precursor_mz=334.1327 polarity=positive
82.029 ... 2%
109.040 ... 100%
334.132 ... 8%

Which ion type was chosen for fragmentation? [M+H]+. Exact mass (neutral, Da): 333.1244. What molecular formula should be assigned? C17H20ClN3O2. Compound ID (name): N-{[4-(3-chlorophenyl)oxan-4-yl]methyl}-1-methyl-1H-pyrazole-4-carboxamide. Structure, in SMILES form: Cn1cc(C(=O)NCC2(c3cccc(Cl)c3)CCOCC2)cn1. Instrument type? Bruker timsTOF Pro 2. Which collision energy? 20/40/60 eV combined. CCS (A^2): 179.3.
